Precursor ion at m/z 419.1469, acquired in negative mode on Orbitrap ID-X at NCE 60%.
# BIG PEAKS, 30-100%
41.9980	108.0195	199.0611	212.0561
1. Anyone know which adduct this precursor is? [M+HCOO]-
2. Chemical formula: C20H18N6O2
3. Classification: Benzenoids > Benzene and substituted derivatives > Anilides
4. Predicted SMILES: Cc1ccc(C)c(NC(=O)Cn2cnc(-c3noc(-c4ccncc4)n3)c2)c1
